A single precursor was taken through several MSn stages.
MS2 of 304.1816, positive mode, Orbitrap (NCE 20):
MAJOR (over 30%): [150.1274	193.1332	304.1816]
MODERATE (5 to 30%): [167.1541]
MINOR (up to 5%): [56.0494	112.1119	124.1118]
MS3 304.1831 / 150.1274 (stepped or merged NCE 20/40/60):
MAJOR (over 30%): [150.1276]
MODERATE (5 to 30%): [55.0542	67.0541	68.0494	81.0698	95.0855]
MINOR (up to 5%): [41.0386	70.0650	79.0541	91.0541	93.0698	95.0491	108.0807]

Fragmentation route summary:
C17H23FN3O+, minus C7H7FN2O gives C10H16N+
ADDUCT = [M+H]+
FORMULA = C17H22FN3O
SMILES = O=C(Nc1ccccc1F)N1CC(N2CC3CCCC3C2)C1
